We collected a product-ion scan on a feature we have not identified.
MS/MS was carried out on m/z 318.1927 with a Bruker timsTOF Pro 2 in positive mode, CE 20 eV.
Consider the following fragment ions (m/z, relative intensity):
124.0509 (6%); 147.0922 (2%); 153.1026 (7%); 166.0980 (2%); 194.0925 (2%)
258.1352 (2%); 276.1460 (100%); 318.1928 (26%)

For [M+H]+ the neutral molecule weighs 318.1927 - 1.0073 = 317.1854.
15 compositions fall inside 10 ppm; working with C16H23N5O2 (+0.8 ppm; RDBE 8).
My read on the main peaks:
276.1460 C13H18N5O2+, loss of propene (C3H6)
153.1026 C8H13N2O+, loss of C8H11N3O
124.0509 C5H6N3O+, loss of C11H18N2O
Q: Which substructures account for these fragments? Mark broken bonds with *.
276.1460 *Oc1nccnc1N1CC(CO)C(c2cnn(C)c2)C1
Final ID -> c1cnc(N2CC(CO)C(c3cnn(C)c3)C2)c(OC(C)C)n1 | C16H23N5O2
